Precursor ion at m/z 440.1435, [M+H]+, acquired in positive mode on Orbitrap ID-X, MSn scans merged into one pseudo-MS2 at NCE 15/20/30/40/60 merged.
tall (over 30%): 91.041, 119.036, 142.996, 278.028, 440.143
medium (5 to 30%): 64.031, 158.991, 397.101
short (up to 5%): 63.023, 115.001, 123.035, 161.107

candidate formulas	C23H22FN3O3S (-0.8 ppm), C17H27ClF5NO2S (-2.0 ppm), C21H22ClN7S (+3.7 ppm); 112 CHNOPSFCl formulas within 5 ppm
formula	C23H22FN3O3S
groups	amide; aniline nitrogen; sulfonamide; benzene ring; piperazine; aryl fluoride
smiles	O=C(c1cccc(NS(=O)(=O)c2cccc(F)c2)c1)N1CCN(c2ccccc2)CC1
